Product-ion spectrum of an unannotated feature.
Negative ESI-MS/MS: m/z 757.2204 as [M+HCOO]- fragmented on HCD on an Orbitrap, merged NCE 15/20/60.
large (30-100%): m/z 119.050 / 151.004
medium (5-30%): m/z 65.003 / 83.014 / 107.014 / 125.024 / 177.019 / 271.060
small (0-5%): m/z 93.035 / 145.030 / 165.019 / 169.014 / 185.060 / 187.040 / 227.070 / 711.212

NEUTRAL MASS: 712.2215
PRECURSOR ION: C33H41O20-
FRAGMENTS: 271.060 C15H11O5-, 177.019 C9H5O4-, 151.004 C7H3O4-, 125.024 C6H5O3-, 119.050 C8H7O-, 107.014 C6H3O2-, 83.014 C4H3O2-, 65.003 C4HO-
FORMULA: C32H40O18
RDBE: 13
CLASS: Flavonoids / Flavonoid glycosides
NP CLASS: Shikimates and Phenylpropanoids; Flavonoids
GROUPS: ketone; phenol; alcohol; glycoside; benzene ring
SMILES: CC1OC(OC2C(Oc3cc(O)c4c(c3)OC(c3ccc(O)cc3)CC4=O)OC(COC3OCC(O)C(O)C3O)C(O)C2O)C(O)C(O)C1O
NAME: Theaflavanoside II
REPORTED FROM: Camellia sinensis
